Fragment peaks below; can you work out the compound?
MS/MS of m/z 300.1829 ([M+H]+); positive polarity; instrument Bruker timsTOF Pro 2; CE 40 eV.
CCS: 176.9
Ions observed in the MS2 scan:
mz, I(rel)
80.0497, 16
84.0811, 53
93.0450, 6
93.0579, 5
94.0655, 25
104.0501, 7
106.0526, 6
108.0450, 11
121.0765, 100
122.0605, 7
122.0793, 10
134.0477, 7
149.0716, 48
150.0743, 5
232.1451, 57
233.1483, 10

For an [M+H]+ ion, the uncharged species has mass 300.1829 - 1.0073 = 299.1756 Da.
10 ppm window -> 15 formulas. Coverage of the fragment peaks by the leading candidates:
C13H22FN5O2 -0.4 ppm, 80%
C14H26N3O2P -2.1 ppm, 78%
C16H21N5O +3.4 ppm, 93%
Fragment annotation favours C16H21N5O, with a +3.4 ppm error and RDBE of 9.
Key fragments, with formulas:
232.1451 C13H18N3O+, loss of C3H4N2
149.0716 C8H9N2O+, loss of C8H13N3
121.0765 C7H9N2+, loss of C9H13N3O
108.0450 C6H6NO+, loss of C10H16N4
94.0655 C6H8N+, loss of C10H14N4O
84.0811 C5H10N+, loss of C11H12N4O
80.0497 C5H6N+, loss of C11H16N4O
Cleaved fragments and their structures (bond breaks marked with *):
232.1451 *CC1CCCN1C(=O)C1CC1c1cnn(C)c1
149.0716 *C(=O)C1CC1c1cnn(C)c1
121.0765 *C1CC1c1cnn(C)c1
108.0450 *CC1CCCN1C(*)=O
These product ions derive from Cn1cc(C2CC2C(=O)N2CCCC2Cn2cccn2)cn1, molecular formula C16H21N5O.
